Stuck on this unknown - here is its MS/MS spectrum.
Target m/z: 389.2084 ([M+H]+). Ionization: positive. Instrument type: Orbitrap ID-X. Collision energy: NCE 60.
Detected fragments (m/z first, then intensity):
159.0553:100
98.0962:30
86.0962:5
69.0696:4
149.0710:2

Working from [M+H]+: M = 389.2084 - 1.0073 = 388.2011 Da.
41 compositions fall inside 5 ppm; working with C22H24N6O (-0.1 ppm; RDBE 14).
Explaining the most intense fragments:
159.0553 C9H7N2O+, loss of C13H18N4
98.0962 C6H12N+, loss of C16H13N5O
86.0962 C5H12N+, loss of C17H13N5O
69.0696 C5H9+, loss of C17H16N6O
Each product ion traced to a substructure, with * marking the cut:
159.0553 *C(=O)c1ccc2c(cnn2C)c1
98.0962 *CN1CCCC1C
86.0962 *N1CCCC1C
69.0696 *CCCC(*)C
Confirmed: CC1CCCN1Cc1nc2ccc(NC(=O)c3ccc4c(cnn4C)c3)cc2[nH]1 (C22H24N6O).
Assigned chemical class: Organoheterocyclic compounds > Benzimidazoles
